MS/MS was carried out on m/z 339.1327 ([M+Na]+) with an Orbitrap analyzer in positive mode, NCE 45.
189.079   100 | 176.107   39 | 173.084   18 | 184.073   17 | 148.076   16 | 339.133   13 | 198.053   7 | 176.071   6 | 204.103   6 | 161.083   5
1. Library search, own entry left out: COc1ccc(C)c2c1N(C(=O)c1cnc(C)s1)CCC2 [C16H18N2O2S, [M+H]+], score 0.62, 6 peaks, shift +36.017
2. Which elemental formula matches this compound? C17H20N2O4
3. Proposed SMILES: c1(C)cc(COCC(=O)N2CCCc3cccc(OC)c32)no1
